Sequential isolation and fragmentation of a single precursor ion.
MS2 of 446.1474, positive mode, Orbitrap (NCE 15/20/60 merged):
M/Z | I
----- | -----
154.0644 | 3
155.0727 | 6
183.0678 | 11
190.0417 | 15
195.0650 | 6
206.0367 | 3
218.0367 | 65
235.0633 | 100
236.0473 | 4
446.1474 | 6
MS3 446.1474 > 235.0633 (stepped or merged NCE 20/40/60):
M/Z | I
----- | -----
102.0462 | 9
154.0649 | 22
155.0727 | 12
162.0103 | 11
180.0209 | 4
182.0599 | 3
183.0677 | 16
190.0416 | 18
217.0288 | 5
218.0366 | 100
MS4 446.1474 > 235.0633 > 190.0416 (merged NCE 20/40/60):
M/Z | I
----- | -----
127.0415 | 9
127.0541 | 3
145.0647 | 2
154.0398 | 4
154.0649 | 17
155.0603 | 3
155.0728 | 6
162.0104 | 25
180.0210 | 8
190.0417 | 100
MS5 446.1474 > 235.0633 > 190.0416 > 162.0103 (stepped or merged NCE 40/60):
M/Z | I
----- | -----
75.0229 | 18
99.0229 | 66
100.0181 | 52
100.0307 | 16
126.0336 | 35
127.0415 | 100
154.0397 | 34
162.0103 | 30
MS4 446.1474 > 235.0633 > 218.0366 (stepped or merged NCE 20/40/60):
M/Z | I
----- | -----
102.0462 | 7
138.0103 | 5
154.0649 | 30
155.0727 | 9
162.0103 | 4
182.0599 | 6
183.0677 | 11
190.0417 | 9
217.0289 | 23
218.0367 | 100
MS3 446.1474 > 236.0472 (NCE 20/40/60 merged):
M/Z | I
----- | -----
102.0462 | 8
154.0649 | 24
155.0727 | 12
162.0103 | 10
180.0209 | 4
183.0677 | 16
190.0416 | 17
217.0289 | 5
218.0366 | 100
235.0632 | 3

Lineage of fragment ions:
C22H25ClN3O5+ -(C10H13NO4)-> C12H12ClN2O+ -(CH3NO)-> C11H9ClN+ -(C2H4)-> C9H5ClN+
C22H25ClN3O5+ -(C10H13NO4)-> C12H12ClN2O+ -(H3N)-> C12H9ClNO+
Adduct: [M+H]+
Formula: C22H24ClN3O5
Smiles: COc1cc(C(=O)N2CCC3(CC2)NC(=O)c2ccc(Cl)cc2N3)cc(OC)c1OC
Name: 7'-CHLORO-1-(3,4,5-TRIMETHOXYBENZOYL)-3',4'-DIHYDRO-1'H-SPIRO[PIPERIDINE-4,2'-QUINAZOLIN]-4'-ONE
